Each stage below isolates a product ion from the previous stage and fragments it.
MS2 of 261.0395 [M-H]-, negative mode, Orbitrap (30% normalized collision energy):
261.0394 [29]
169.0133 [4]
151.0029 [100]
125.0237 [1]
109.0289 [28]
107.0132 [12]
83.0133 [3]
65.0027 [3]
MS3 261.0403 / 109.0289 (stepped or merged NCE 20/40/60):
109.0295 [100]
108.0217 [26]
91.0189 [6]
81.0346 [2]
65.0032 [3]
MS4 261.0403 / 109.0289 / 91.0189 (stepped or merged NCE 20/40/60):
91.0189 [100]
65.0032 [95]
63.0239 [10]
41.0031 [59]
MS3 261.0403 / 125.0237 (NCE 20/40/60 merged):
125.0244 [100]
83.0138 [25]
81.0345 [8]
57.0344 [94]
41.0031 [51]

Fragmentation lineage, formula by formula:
C13H9O6-, minus C7H4O4 gives C6H5O2-, minus H2O gives C6H3O-
C13H9O6-, minus C7H4O3 gives C6H5O3-
Formula: C13H10O6
Class: Benzene and substituted derivatives
Smiles: O=C(c1ccc(O)c(O)c1)c1c(O)cc(O)cc1O
Name: Maclurin
Reported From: Garcinia assugu, Maclura tinctoria and 3 more
